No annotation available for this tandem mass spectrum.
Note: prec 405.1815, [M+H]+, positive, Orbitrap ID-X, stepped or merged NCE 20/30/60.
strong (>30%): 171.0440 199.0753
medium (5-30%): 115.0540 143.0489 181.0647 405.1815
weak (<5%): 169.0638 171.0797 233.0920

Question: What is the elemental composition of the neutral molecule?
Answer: C24H24N2O4
Question: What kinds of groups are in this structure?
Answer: amide; lactam; methoxy; benzene ring
Question: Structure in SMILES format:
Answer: CCOc1ccc2ccccc2c1C(=O)Nc1ccc(N2CCCC2=O)c(OC)c1
